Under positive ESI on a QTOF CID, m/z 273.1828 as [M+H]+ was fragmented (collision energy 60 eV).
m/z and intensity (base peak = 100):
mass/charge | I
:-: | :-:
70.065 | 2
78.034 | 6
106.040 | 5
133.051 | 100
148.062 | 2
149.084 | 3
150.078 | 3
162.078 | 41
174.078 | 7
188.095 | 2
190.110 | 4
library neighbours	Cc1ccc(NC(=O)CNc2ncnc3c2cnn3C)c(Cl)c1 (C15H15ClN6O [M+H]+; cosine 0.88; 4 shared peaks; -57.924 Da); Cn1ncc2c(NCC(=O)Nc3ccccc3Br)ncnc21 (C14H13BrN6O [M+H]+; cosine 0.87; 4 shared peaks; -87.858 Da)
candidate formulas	C16H23F3 (+1.2 ppm), C14H20N6 (+2.1 ppm), C13H24F4O (-3.0 ppm), C8H22F2N6O2 (-6.3 ppm); 8 CHNOPSFCl formulas within 10 ppm
formula	C14H20N6
smiles	Cn1ncc2c(N3CCCN(C4CC4)CC3)ncnc21
name	1-cyclopropyl-4-{1-methyl-1H-pyrazolo[3,4-d]pyrimidin-4-yl}-1,4-diazepane
